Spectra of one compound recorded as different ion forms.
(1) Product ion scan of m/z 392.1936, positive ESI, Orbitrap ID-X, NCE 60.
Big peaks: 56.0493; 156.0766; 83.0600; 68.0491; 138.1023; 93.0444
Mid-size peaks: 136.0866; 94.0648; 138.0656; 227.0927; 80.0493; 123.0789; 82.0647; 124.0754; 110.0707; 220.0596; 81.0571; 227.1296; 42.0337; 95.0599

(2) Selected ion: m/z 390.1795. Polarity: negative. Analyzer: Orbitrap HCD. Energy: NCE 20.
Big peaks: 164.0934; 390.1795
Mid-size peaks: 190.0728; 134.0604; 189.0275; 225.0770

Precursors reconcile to 391.1863 from 392.1936 as [M+H]+; 391.1868 from 390.1795 as [M-H]-.
Question: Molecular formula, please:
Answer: C19H21N9O
Question: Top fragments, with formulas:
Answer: from the [M-H]- precursor, 225.0770 C12H9N4O-; 190.0728 C8H8N5O-; 164.0934 C7H10N5-
Question: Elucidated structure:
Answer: CC1=C(C(=O)Nc2cccc(-c3n[nH]c(C4CC4)n3)c2)C(C)n2nnnc2N1C
